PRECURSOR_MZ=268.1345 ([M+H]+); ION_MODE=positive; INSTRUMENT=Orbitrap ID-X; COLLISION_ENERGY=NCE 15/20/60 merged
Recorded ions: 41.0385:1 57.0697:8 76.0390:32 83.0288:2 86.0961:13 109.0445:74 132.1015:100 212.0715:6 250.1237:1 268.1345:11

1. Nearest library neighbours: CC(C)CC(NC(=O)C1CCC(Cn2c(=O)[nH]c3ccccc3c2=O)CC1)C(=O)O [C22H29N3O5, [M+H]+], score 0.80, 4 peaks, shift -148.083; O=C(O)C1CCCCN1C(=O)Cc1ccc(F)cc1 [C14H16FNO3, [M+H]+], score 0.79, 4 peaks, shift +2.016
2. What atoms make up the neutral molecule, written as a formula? C14H18FNO3
3. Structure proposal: CCC(C)N(CC(=O)O)C(=O)Cc1ccccc1F
